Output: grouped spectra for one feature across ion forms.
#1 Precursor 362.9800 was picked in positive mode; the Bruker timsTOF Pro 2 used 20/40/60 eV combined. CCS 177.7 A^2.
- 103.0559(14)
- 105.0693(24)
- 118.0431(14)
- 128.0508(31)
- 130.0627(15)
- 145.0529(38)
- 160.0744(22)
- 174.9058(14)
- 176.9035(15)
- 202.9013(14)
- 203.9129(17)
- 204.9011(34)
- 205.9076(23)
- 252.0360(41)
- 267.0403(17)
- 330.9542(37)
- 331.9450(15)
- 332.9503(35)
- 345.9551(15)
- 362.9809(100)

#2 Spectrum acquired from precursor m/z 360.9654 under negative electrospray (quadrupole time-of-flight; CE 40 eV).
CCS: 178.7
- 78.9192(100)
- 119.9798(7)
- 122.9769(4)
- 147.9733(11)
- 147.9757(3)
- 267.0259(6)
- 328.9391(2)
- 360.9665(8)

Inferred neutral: 361.9727 from 362.9800 as [M+H]+; 361.9727 from 360.9654 as [M-H]-
- What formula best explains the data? C15H11BrN2O2S
- Fragment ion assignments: from the [M+H]+ precursor, 345.9551 C15H9BrNO2S+, 330.9542 C14H8BrN2OS+, 252.0360 C14H8N2OS+, 105.0693 C8H9+, 103.0559 C8H7+
- Propose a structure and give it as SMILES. COc1ccccc1C=Cc1nc2sc(Br)cc2c(=O)[nH]1
- Name: 6-bromo-2-[2-(2-methoxyphenyl)ethenyl]-3H,4H-thieno[2,3-d]pyrimidin-4-one
